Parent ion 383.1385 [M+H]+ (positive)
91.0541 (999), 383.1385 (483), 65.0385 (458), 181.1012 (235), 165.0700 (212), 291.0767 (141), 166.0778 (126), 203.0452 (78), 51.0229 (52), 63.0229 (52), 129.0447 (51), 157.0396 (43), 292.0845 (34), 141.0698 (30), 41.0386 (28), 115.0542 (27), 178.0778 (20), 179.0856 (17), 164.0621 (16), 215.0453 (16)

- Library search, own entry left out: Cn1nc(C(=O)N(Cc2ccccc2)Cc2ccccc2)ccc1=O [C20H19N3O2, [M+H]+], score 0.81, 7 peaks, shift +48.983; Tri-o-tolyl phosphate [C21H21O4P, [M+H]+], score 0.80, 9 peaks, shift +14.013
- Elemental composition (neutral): C24H18N2O3
- Write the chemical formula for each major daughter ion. 291.0767 C17H11N2O3+, 203.0452 C10H7N2O3+, 91.0541 C7H7+
- Which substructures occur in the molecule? nitrile; benzene ring; pyridine
- Structure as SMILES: N#Cc1c[nH]c2cc(OCc3ccccc3)c(OCc3ccccc3)cc2c1=O
- Instrument: Orbitrap ID-X, MSn scans merged into one pseudo-MS2
- Collision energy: stepped or merged NCE 20/30/40/60
